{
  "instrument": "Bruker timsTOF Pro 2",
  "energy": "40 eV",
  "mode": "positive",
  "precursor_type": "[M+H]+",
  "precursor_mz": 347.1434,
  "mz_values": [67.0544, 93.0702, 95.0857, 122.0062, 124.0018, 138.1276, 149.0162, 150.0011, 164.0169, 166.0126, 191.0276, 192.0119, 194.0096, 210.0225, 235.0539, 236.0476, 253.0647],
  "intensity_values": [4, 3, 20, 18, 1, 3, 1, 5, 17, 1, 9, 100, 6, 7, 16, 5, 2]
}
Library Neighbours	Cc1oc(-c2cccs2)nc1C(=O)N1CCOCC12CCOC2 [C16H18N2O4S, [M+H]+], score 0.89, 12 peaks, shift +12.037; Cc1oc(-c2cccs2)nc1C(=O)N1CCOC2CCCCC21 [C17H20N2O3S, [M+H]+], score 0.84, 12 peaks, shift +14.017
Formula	C18H22N2O3S
Fragments	235.0539 C11H11N2O2S+; 192.0119 C9H6NO2S+; 191.0276 C9H7N2OS+; 164.0169 C8H6NOS+; 150.0011 C7H4NOS+; 122.0062 C6H4NS+; 95.0857 C7H11+; 67.0544 C5H7+
Smiles	Cc1oc(-c2cccs2)nc1C(=O)N1CCOC2(CCCCC2)C1
